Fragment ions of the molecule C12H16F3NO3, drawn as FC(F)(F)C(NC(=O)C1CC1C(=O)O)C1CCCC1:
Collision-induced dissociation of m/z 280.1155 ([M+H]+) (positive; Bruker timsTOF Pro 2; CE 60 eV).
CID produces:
> 30 %:
91.055, 109.045, 111.061
5–30 %:
77.020, 83.030, 95.030, 96.039, 103.036
CCS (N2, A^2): 159.5
